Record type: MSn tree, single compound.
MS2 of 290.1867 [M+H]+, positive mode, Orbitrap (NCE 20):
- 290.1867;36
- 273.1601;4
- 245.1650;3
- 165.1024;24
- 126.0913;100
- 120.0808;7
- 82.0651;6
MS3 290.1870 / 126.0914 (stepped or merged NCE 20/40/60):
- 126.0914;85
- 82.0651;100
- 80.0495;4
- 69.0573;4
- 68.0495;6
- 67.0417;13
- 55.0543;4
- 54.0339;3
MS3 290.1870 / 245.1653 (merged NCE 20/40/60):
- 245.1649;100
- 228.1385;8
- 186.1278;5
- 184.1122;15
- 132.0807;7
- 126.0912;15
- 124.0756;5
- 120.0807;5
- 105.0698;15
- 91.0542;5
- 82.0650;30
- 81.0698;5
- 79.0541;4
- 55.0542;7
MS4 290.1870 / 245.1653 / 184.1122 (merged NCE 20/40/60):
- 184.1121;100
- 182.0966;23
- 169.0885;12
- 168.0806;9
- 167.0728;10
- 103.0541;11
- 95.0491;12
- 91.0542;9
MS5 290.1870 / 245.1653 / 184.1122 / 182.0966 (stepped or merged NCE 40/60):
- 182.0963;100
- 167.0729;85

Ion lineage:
C16H24N3O2+, minus C9H12N2O gives C7H12NO+
C16H24N3O2+, minus CH3NO gives C15H21N2O+, minus C2H7NO gives C13H14N+, minus H2 gives C13H12N+
formula: C16H23N3O2
smiles: NC(=O)C(Cc1ccccc1)NC(=O)CCC1CCNC1
